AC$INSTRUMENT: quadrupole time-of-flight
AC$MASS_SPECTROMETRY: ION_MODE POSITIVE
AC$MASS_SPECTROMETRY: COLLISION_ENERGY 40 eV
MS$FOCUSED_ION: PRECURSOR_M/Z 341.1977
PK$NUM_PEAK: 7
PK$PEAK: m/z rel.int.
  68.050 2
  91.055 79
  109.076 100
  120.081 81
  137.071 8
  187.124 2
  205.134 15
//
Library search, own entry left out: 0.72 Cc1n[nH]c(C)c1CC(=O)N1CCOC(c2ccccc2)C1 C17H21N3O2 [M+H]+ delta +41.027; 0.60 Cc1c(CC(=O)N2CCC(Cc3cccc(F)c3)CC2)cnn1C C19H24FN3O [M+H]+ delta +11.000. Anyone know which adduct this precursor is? [M+H]+. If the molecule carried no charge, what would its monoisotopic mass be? 340.1899. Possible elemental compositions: C19H24N4O2 (+1.5 ppm), C11H29ClN8S (-5.9 ppm), C12H29N4O5P (+8.4 ppm), C17H23F3N4 (+8.6 ppm), C14H22F2N8 (-9.2 ppm); 39 CHNOPSFCl formulas within 10 ppm. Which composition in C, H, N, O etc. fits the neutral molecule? C19H24N4O2. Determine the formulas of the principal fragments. 205.134 C12H17N2O+; 137.071 C7H9N2O+; 120.081 C8H10N+; 109.076 C6H9N2+; 91.055 C7H7+. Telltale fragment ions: 91.055 = benzyl/tropylium. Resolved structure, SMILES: c1ccccc1CN1CCC(N(C)C(=O)Cc2c(C)n[nH]c2C)C1=O. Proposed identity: N-(1-benzyl-2-oxopyrrolidin-3-yl)-2-(3,5-dimethyl-1H-pyrazol-4-yl)-N-methylacetamide.
